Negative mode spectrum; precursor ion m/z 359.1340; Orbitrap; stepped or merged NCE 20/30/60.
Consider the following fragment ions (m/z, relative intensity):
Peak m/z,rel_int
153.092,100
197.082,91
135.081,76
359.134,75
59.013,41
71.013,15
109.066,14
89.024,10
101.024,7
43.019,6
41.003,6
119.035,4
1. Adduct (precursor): [M-H]-
2. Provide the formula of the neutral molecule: C16H24O9
3. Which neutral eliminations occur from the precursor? C6H10O5 (an anhydrohexose) to 197.082
4. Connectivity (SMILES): CC1CCC2C(C(=O)O)=COC(OC3OC(CO)C(O)C(O)C3O)C12
5. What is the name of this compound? 8-Epideoxyloganic acid
6. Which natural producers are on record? Argylia radiata, Nepeta cataria, Pedicularis verticillata, Pedicularis kansuensis and 4 more
